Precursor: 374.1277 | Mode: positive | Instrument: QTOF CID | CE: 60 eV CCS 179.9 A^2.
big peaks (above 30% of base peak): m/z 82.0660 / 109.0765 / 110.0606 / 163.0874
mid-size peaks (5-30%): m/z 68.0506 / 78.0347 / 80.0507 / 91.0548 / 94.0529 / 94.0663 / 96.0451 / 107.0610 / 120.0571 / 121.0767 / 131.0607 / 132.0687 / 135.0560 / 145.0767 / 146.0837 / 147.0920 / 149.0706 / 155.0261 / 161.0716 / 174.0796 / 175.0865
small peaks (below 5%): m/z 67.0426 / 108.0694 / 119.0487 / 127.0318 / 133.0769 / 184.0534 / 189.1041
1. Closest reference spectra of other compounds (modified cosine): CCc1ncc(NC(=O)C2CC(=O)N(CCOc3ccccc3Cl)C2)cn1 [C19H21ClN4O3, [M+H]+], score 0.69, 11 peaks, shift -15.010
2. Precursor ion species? [M+H]+
3. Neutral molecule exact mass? 373.1193
4. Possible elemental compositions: C11H22Cl2FN7O2 (+2.2 ppm), C10H22ClFN7O3P (+2.7 ppm), C19H20ClN3O3 (+3.0 ppm), C12H25ClFN5OS2 (+8.3 ppm); 103 CHNOPSFCl formulas within 10 ppm
5. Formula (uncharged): C19H20ClN3O3
6. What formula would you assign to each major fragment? 163.0874 C9H11N2O+, 135.0560 C7H7N2O+, 110.0606 C6H8NO+, 109.0765 C6H9N2+, 107.0610 C6H7N2+, 91.0548 C7H7+, 82.0660 C5H8N+, 68.0506 C4H6N+
7. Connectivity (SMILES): C(=O)(C1CC(=O)N(CCOc2ccccc2Cl)C1)N(C)c1cccnc1
